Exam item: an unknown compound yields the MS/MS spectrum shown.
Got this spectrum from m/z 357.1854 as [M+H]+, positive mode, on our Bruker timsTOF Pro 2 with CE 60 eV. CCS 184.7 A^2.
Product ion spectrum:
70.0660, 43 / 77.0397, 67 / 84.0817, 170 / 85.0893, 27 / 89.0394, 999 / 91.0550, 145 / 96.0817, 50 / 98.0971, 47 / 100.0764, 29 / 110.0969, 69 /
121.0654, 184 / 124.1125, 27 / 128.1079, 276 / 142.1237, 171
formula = C17H28N2O4S
smiles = COCc1cccc(S(=O)(=O)N(C)CCN2CC(C)OC(C)C2)c1
